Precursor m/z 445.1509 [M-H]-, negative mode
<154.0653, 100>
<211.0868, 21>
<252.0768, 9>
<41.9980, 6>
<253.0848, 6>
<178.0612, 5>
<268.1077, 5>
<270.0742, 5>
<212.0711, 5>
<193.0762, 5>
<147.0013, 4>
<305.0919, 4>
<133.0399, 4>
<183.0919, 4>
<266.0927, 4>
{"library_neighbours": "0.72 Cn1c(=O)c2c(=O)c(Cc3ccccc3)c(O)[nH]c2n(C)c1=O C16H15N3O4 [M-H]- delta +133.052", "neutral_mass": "446.1590", "candidate_formulas": "C18H29F3O7S (-1.0 ppm), C24H22N4O5 (-1.9 ppm), C16H24ClFN8O4 (-2.5 ppm), C22H21F3N4O3 (+3.6 ppm), C12H19F5N10O3 (+4.5 ppm); 123 CHNOPSFCl formulas within 5 ppm", "formula": "C24H22N4O5", "fragments": "252.0768 C14H10N3O2-, 178.0612 C8H8N3O2-, 41.9980 CNO-", "groups": "amide; benzene ring; pyrimidine", "smiles": "c1(C(=O)Nc2ccc3c(c2)OCCO3)cc2c(=O)n(C)c(=O)n(C)c2n1Cc1ccccc1", "instrument": "Orbitrap ID-X", "collision_energy": "NCE 60"}
